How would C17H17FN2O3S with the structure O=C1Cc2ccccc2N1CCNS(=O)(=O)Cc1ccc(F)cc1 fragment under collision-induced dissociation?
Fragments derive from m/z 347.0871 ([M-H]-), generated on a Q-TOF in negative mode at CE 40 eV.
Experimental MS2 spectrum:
strong (>30%): 132.046 175.088
medium (5-30%): 78.974 131.038 144.045 145.053 158.061 188.019
